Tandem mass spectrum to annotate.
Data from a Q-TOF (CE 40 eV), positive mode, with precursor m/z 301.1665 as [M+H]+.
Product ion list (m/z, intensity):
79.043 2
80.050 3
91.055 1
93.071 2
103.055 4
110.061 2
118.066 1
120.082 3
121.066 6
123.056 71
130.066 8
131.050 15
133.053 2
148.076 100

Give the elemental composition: C16H20N4O2
Annotation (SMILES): c1c(C(=O)N(C)C2CCOC2c2cccnc2)c(C)nn1C
